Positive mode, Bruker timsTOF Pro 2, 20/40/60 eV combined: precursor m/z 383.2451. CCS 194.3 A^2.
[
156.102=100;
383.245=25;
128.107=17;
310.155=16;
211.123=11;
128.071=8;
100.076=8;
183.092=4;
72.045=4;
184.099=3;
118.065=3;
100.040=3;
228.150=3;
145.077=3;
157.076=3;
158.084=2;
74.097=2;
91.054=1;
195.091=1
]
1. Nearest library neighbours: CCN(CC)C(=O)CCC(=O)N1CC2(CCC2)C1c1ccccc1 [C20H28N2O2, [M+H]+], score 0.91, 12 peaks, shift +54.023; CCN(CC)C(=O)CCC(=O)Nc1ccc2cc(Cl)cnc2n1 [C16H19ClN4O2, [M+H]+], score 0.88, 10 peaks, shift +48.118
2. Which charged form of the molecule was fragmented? [M+H]+
3. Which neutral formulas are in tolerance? C13H32FN8O2P (+2.2 ppm), C21H35ClN2O2 (-2.3 ppm), C22H30N4O2 (+2.5 ppm), C16H32F2N4O4 (-3.5 ppm), C18H26N10 (+9.5 ppm); 43 CHNOPSFCl formulas within 10 ppm
4. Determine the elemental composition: C22H30N4O2
5. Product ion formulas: 310.155 C18H20N3O2+, 211.123 C14H15N2+, 156.102 C8H14NO2+, 128.107 C7H14NO+, 128.071 C6H10NO2+
6. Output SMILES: CCN(CC)C(=O)CCC(=O)N1CCCCC1c1nc(-c2ccccc2)c[nH]1
